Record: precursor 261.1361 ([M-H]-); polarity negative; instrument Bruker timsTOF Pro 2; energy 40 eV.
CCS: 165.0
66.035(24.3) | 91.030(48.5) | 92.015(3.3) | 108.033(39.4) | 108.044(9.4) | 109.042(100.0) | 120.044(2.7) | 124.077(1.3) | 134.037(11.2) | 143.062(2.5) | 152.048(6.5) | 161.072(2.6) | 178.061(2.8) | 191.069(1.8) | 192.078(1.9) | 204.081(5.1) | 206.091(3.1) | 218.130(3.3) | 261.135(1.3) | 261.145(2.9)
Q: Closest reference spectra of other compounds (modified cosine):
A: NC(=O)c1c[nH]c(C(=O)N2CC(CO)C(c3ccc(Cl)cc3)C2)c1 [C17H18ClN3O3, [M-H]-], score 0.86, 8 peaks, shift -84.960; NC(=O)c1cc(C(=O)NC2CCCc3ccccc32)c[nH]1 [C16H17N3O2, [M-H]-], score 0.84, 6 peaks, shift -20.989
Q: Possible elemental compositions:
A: C13H18N4O2 (+1.5 ppm), C10H19FN4O3 (-2.8 ppm), C13H26OS2 (+3.3 ppm); 8 CHNOPSFCl formulas within 10 ppm
Q: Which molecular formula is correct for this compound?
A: C13H18N4O2
Q: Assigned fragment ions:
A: 218.130 C12H16N3O-; 152.048 C6H6N3O2-; 134.037 C6H4N3O-; 109.042 C5H5N2O-; 108.044 C6H6NO-; 108.033 C5H4N2O-; 91.030 C5H3N2-; 66.035 C4H4N-
Q: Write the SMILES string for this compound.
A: NC(=O)c1ccc(C(=O)NC2(C3CCNC3)CC2)[nH]1
